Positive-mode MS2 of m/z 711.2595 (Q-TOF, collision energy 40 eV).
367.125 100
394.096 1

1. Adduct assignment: [2M+Na]+
2. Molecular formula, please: C16H19F3N2O3
